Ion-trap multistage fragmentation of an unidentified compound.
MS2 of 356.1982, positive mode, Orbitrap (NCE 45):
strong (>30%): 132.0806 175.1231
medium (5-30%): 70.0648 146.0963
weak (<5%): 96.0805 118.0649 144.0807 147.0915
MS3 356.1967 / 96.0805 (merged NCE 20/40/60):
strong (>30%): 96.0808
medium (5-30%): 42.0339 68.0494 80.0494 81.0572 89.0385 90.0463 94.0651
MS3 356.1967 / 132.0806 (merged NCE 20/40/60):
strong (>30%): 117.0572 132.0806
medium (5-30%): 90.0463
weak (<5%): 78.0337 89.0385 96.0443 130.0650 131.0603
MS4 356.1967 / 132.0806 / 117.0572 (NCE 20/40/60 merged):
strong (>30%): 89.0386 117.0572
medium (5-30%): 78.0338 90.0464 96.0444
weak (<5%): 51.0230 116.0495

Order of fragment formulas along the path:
C20H26N3O3+, minus C14H16N2O3 gives C6H10N+
C20H26N3O3+, minus C11H16N2O3 gives C9H10N+, minus CH3 gives C8H7N+
- Fragmented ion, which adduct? [M+H]+
- Give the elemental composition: C20H25N3O3
- 2D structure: COc1ccc(NC(=O)CN2CCC(c3ccccn3)CC2)cc1OC
